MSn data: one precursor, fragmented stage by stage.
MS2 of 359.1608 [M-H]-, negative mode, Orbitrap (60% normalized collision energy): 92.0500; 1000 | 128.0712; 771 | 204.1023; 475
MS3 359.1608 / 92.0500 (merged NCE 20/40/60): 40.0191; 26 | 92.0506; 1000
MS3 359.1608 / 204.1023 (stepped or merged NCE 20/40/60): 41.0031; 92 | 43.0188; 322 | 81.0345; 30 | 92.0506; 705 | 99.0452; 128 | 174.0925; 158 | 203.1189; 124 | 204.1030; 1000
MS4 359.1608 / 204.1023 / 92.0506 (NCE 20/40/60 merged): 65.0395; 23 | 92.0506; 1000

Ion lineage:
C19H23N2O5-, minus C13H17NO5 gives C6H6N-
C19H23N2O5-, minus C7H9NO3 gives C12H14NO2-, minus C6H8O2 gives C6H6N-
FORMULA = C19H24N2O5
NAME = 1-[4-(oxane-3-amido)benzoyl]piperidine-4-carboxylic acid
SMILES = O=C(O)C1CCN(C(=O)c2ccc(NC(=O)C3CCCOC3)cc2)CC1
